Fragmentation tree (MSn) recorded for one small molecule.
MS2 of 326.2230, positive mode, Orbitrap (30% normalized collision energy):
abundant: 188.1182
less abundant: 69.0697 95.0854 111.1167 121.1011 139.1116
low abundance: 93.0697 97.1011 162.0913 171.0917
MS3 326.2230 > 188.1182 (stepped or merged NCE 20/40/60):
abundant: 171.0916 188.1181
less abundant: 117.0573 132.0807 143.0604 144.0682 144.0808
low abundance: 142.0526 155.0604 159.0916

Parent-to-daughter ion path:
C20H28N3O+ -(C9H14O)-> C11H14N3+
{"adduct": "[M+H]+", "formula": "C20H27N3O", "smiles": "O=C(CC1CCCCC1C)N1CCC(C#N)(c2ccccn2)CC1"}
